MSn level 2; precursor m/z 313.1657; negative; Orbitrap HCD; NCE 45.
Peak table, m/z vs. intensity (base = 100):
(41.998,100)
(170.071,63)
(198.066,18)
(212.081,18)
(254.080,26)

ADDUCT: [M-H]-
FORMULA: C17H22N4O2
GROUPS: amide; alcohol; aniline nitrogen; benzene ring; pyrimidine
SMILES: CCC(C)C(CO)NC(=O)c1cccc(Nc2ncccn2)c1
